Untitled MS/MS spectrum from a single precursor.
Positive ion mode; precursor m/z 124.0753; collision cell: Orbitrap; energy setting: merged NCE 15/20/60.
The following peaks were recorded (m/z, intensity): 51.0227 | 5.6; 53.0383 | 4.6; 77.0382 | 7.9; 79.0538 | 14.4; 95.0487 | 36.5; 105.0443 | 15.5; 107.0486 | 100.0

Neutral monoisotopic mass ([M+H]+): 124.0753 - 1.0073 = 123.0680 Da
The 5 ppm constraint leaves C7H9NO alone (-3.2 ppm, RDBE 4).
What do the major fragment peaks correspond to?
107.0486 C7H7O+, loss of ammonia (H3N)
95.0487 C6H7O+, loss of CH3N
79.0538 C6H7+, loss of CH3NO
77.0382 C6H5+, loss of CH5NO; phenyl
Assign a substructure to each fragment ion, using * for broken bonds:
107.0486 *Cc1ccccc1O
95.0487 *c1ccccc1O
79.0538 *c1ccccc1*
77.0382 *c1ccccc1*
Likely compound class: Benzene and substituted derivatives
Taken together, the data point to 2-(Aminomethyl)phenol (C7H9NO; c1(CN)ccccc1O).
